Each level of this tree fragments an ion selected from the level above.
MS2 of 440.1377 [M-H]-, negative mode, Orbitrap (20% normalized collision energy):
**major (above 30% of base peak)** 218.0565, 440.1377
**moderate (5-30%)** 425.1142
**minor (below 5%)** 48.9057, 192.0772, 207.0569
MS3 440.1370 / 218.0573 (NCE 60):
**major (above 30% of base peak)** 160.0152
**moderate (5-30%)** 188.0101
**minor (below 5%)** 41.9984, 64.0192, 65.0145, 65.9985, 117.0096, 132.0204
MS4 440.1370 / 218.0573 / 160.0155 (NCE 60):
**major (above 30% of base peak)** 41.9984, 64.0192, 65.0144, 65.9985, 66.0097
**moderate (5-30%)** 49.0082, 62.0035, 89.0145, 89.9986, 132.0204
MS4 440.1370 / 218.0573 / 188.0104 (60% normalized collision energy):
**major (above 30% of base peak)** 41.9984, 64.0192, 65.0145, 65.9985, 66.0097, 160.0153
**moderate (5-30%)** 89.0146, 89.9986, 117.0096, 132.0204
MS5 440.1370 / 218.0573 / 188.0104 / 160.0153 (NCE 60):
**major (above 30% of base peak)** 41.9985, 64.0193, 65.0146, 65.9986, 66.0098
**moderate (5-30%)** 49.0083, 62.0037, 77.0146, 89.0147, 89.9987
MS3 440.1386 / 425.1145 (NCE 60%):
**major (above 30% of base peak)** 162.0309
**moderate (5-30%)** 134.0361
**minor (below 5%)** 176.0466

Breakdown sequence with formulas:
C21H19FN5O5-, minus C11H11FN2O2 gives C10H8N3O3-, minus C2H6 gives C8H2N3O3-, minus CO gives C7H2N3O2-
C21H19FN5O5-, minus CH3 gives C20H16FN5O5-
- Give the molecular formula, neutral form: C21H20FN5O5
- Output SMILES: COc1cc2nc(NC(=O)CN3C(=O)NC(C)(c4ccc(F)cc4)C3=O)[nH]c2cc1OC
